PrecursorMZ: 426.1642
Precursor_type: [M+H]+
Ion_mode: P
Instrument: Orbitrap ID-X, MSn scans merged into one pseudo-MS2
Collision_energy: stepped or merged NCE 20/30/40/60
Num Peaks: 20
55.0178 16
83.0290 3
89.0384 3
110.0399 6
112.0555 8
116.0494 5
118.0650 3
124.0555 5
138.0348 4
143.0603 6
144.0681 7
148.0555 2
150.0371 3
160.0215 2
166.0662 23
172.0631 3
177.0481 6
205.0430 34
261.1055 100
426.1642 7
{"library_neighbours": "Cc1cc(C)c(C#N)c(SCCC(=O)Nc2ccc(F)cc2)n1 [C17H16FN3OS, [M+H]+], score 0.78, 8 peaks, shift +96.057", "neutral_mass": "425.1573", "formula": "C23H24FN3O2S", "precursor_ion": "C23H25FN3O2S+", "smiles": "CCc1c(C#N)c(SCCC(=O)Nc2ccc(F)cc2)nc2c1C(=O)CC(C)(C)C2"}
